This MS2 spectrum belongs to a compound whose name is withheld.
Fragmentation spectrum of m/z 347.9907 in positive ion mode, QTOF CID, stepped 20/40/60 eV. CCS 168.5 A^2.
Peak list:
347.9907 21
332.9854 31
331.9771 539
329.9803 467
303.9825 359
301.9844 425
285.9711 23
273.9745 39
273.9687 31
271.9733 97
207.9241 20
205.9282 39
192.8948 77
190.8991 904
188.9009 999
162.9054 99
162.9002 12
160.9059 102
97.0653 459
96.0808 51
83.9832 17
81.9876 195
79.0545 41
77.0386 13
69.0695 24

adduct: [M+H]+
neutral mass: 346.9827
formula: C12H14BrNO4S
groups: carboxylic acid, amide, thiophene, aryl bromide
name: 4-{[(5-bromothiophen-3-yl)formamido]methyl}oxane-4-carboxylic acid
smiles: O1CCC(CNC(=O)c2csc(Br)c2)(C(=O)O)CC1
